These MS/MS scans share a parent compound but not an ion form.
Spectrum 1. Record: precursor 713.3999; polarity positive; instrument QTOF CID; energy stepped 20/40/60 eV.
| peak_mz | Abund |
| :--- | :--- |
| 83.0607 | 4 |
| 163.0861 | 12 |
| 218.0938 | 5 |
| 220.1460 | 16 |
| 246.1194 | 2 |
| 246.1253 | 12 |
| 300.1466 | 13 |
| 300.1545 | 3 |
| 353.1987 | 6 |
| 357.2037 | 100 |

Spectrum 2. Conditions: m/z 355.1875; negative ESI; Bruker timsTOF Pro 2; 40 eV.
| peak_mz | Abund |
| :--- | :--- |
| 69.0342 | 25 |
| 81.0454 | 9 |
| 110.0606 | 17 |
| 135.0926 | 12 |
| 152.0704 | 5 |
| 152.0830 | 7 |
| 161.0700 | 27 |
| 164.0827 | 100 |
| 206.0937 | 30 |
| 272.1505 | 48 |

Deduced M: 356.1963 from 713.3999 as [2M+H]+; 356.1948 from 355.1875 as [M-H]-.
formula	C18H24N6O2
fragments	from the [2M+H]+ precursor, 357.2037 C18H25N6O2+, 300.1466 C15H18N5O2+, 246.1253 C13H16N3O2+, 220.1460 C12H18N3O+, 163.0861 C9H11N2O+
smiles	Cc1c(NC(=O)C2CCC(=O)N(C3CC3)C2c2nccn2C)cnn1C
